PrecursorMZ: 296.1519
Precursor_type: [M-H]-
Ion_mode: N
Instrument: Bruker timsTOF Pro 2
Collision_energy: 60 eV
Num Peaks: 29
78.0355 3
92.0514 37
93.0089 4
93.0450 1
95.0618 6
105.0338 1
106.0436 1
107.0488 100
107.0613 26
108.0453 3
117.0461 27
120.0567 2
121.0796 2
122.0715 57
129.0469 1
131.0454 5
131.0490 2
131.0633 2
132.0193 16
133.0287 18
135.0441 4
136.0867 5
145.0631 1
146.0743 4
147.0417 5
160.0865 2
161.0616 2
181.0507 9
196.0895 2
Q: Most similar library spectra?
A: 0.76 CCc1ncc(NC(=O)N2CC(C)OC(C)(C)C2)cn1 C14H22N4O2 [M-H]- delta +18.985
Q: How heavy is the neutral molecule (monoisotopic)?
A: 297.1590
Q: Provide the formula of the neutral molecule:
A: C16H19N5O
Q: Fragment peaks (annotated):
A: 122.0715 C6H8N3-, 117.0461 C7H5N2-, 92.0514 C6H6N-
Q: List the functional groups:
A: urea, pyridine, pyrimidine
Q: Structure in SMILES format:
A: CCc1ncc(NC(=O)N(Cc2ccccn2)C2CC2)cn1
